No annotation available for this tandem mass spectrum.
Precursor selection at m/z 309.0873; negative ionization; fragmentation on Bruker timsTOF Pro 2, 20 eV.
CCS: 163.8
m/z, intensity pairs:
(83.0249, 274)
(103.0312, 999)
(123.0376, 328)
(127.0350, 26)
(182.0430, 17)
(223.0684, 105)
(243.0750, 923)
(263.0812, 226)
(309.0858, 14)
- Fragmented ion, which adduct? [M+HCOO]-
- Best-fit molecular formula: C11H12F4N2O
- Structure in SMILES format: C(NC(=O)NCCc1ccc(F)c(F)c1)C(F)F
